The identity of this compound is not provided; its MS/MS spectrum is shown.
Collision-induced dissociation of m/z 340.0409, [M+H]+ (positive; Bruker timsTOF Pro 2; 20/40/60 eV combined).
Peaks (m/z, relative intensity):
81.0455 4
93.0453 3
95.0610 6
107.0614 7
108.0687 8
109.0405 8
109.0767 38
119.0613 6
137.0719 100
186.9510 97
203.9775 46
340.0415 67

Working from [M+H]+: M = 340.0409 - 1.0073 = 339.0336 Da.
The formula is C12H14BrN5O2 (+1.6 ppm, RDBE 8).
So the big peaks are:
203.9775 C5H7BrN3O+, loss of C7H8N2O
186.9510 C5H4BrN2O+, loss of C7H11N3O
137.0719 C7H9N2O+, loss of C5H6BrN3O
119.0613 C7H7N2+, loss of C5H8BrN3O2
109.0767 C6H9N2+, loss of C6H6BrN3O2
109.0405 C5H5N2O+, loss of C7H10BrN3O
108.0687 C6H8N2+, loss of C6H7BrN3O2
107.0614 C6H7N2+, loss of C6H8BrN3O2
95.0610 C5H7N2+, loss of C7H8BrN3O2
Thus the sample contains 4-bromo-N-[3-(1H-imidazol-2-yl)oxolan-3-yl]-1-methyl-1H-pyrazole-3-carboxamide (C12H14BrN5O2), drawn as Cn1cc(Br)c(C(=O)NC2(c3ncc[nH]3)CCOC2)n1.
Stereochemistry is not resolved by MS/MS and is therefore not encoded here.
